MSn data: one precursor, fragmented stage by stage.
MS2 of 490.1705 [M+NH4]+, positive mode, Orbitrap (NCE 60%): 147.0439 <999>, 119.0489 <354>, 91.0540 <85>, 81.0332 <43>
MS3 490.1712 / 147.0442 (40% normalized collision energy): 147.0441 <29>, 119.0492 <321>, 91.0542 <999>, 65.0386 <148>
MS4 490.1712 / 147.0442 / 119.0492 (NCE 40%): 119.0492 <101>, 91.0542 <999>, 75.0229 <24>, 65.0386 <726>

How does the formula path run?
C24H28NO10+, minus C15H21NO8 gives C9H7O2+, minus CO gives C8H7O+
{"formula": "C24H24O10", "smiles": "OC1C(OC(=Cc2ccccc2)C(=O)O)OC(COC(=O)C=Cc2ccc(O)cc2)C(O)C1O"}
